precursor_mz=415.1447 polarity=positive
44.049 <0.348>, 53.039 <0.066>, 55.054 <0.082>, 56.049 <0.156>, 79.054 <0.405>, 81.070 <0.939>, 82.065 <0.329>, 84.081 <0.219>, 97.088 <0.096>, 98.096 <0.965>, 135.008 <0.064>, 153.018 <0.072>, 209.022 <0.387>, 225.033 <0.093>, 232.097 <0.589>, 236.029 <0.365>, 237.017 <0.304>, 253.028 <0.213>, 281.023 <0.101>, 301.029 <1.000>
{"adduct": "[M+H]+", "candidate_formulas": "C17H23FN4O5S (+0.3 ppm), C17H20F6N2O3 (-0.9 ppm), C27H23ClO2 (-3.0 ppm), C23H19ClN6 (+3.5 ppm), C15H28FN2O6PS (-3.7 ppm); 91 CHNOPSFCl formulas within 5 ppm", "formula": "C17H20F6N2O3", "name": "flecainide", "smiles": "O=C(NCC1CCCCN1)c1cc(OCC(F)(F)F)ccc1OCC(F)(F)F", "instrument": "Orbitrap ID-X", "collision_energy": "NCE 60%"}
